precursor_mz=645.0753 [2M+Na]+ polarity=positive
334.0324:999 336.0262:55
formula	C14H11F2NO3S
precursor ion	C28H22F4N2NaO6S2+
instrument	Bruker timsTOF Pro 2
collision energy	20 eV
ccs	243.4
